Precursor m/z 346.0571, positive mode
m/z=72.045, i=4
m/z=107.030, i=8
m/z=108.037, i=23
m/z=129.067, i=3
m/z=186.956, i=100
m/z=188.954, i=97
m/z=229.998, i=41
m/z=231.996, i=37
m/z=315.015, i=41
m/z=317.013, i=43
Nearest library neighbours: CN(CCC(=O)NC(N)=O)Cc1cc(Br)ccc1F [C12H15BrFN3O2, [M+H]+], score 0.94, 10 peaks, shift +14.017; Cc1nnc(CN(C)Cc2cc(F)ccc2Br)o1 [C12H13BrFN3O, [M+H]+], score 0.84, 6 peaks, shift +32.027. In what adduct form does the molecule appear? [M+H]+. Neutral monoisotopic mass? 345.0488. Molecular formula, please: C13H17BrFN3O2. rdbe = 6. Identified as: 1-(3-{[(5-bromo-2-fluorophenyl)methyl](methyl)amino}propanoyl)-3-methylurea. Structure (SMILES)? O=C(NC)NC(=O)CCN(C)Cc1cc(Br)ccc1F. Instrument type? Bruker timsTOF Pro 2. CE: stepped 20/40/60 eV. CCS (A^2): 168.3.
